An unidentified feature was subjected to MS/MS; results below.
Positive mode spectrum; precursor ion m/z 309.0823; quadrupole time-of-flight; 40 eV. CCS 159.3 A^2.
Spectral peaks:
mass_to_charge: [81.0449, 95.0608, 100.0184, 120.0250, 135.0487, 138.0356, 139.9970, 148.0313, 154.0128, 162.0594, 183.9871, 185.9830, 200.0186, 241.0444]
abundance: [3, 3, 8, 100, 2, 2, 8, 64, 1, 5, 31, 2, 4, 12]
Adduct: [M+H]+
Formula: C13H13FN4O2S
Name: 2-cyano-3-fluoro-N-methyl-N-[2-(1H-pyrazol-1-yl)ethyl]benzene-1-sulfonamide
Smiles: CN(CCn1cccn1)S(=O)(=O)c1cccc(F)c1C#N
